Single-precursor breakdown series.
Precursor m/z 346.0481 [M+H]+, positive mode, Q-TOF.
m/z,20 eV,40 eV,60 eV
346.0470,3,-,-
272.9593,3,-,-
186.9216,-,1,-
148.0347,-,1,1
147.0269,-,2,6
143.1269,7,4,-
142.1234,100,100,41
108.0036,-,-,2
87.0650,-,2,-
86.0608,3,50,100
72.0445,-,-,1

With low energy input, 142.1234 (C8H16NO+) is the prominent product ion; with high energy input, 86.0608 (C4H8NO+) is.
Question: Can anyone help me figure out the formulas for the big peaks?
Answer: 142.1234 C8H16NO+, 86.0608 C4H8NO+
Question: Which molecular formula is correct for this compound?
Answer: C14H20BrNO2S
Question: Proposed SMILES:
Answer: CC(C)CNC(=O)CCCS(=O)c1ccc(Br)cc1
